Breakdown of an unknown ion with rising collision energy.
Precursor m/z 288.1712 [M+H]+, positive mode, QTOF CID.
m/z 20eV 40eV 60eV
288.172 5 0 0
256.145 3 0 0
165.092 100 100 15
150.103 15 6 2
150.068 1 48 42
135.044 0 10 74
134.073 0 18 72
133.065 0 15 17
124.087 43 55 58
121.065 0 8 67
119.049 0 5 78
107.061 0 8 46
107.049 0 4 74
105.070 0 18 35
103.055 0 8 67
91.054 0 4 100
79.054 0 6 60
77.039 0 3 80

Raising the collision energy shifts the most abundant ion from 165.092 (C10H13O2+) to 91.054 (C7H7+).
fragments	165.092 C10H13O2+, 150.103 C8H12N3+, 135.044 C8H7O2+, 134.073 C7H8N3+, 133.065 C9H9O+, 124.087 C6H10N3+, 121.065 C8H9O+, 119.049 C8H7O+
formula	C16H21N3O2
smiles	COc1ccc(C(C)Nc2nc(C)cc(C)n2)cc1OC
